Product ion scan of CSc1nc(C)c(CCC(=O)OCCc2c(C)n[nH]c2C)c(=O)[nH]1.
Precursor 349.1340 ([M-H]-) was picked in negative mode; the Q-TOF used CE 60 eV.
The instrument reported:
high (> 30 %) | 109.077 137.072 167.029 168.036 178.992 181.044 183.060 194.016
mid (5–30 %) | 135.056 139.088 153.014 161.037 166.021 193.008 207.024 209.038
Ion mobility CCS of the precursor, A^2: 179.1
